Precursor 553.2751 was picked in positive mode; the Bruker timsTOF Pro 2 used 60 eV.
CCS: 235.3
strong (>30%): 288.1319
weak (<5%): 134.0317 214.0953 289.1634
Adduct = [2M+Na]+
Neutral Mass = 265.1426
Formula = C13H19N3O3
Fragments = 288.1319 C13H19N3NaO3+, 134.0317 C4H5N3NaO+
Rdbe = 6
Smiles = CCOC(=O)C1(NC(=O)c2cc[nH]n2)CCCCC1
